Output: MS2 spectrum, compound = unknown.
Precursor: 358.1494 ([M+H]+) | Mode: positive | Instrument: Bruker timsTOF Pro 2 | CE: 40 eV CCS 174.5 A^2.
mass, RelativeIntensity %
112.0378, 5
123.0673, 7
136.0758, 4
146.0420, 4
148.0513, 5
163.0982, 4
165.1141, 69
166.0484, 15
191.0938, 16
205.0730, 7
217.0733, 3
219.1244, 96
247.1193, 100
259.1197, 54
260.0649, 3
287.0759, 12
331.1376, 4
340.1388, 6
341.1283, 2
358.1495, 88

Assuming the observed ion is [M+H]+, M is 358.1494 - 1.0073 = 357.1421 Da.
Accurate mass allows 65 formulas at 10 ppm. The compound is C15H18F3N5O2 (+2.4 ppm, 8 rings plus double bonds).
Which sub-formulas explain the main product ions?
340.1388 C15H17F3N5O+, loss of water (H2O)
287.0759 C11H10F3N4O2+, loss of pyrrolidine (C4H9N)
259.1197 C13H15N4O2+, loss of C2H4F3N
247.1193 C12H15N4O2+, loss of C3H4F3N
219.1244 C11H15N4O+, loss of C4H4F3NO
205.0730 C9H9N4O2+, loss of C6H10F3N
166.0484 C6H7F3NO+, loss of C9H12N4O
Fragmentation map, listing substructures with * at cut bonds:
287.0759 *c1ncncc1NC(=O)C1CC(=O)N(CC(F)(F)F)C1
259.1197 *CC(CC(*)=O)C(=O)Nc1cncnc1N1CCCC1
247.1193 *C(=O)CC(*)C(=O)Nc1cncnc1N1CCCC1
205.0730 *c1ncncc1NC(=O)C1CC(=O)N(*)C1
Structure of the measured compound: 5-oxo-N-[4-(pyrrolidin-1-yl)pyrimidin-5-yl]-1-(2,2,2-trifluoroethyl)pyrrolidine-3-carboxamide, C15H18F3N5O2, O=C(Nc1cncnc1N1CCCC1)C1CC(=O)N(CC(F)(F)F)C1.
